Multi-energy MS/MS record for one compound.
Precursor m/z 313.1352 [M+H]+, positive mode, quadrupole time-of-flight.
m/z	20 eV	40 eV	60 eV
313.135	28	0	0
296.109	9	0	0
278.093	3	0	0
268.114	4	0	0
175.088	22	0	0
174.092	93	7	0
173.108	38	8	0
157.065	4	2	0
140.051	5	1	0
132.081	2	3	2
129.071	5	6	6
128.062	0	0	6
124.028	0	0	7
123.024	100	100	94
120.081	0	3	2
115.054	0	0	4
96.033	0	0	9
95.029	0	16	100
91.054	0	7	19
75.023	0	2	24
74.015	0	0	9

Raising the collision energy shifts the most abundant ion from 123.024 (C7H4FO+) to 95.029 (C6H4F+).
1. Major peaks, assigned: 123.024 C7H4FO+, 95.029 C6H4F+, 91.054 C7H7+, 75.023 C6H3+
2. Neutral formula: C18H17FN2O2
3. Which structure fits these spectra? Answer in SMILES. O=C1CCC(NC(=O)c2ccccc2F)C(c2ccccc2)N1
4. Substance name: rac-2-fluoro-N-[(2R,3S)-6-oxo-2-phenylpiperidin-3-yl]benzamide
